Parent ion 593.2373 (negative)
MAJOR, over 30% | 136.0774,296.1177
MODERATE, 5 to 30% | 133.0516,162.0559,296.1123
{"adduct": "[2M-H]-", "neutral_mass": "297.1226", "formula": "C15H15N5O2", "smiles": "O=C(NCCc1cccc(O)c1)Nc1nc2ccccn2n1", "instrument": "Bruker timsTOF Pro 2", "collision_energy": "40 eV", "ccs": "220.9"}
